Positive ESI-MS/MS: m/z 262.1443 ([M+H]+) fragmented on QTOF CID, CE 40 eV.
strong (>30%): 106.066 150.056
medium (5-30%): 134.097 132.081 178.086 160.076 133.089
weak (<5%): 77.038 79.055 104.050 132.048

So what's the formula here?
C15H19NO3
Suggested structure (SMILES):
c12cccc(C(=O)O)c1CCCN2C(=O)C(C)CC
Common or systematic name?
1-(2-methylbutanoyl)-1,2,3,4-tetrahydroquinoline-5-carboxylic acid
